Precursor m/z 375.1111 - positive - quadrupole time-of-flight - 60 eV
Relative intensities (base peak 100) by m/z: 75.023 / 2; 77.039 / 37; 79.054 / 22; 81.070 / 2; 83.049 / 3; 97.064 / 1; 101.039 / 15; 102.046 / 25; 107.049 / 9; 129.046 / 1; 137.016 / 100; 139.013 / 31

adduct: [M+H]+
neutral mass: 374.1033
precursor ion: C19H20ClN2O4+
fragments: 107.049 C7H7O+, 102.046 C8H6+, 101.039 C8H5+, 79.054 C6H7+, 77.039 C6H5+
formula: C19H19ClN2O4
rdbe: 11
smiles: Cc1nc(CNC(=O)C2CC3(C2)CC3C(=O)O)oc1-c1ccc(Cl)cc1
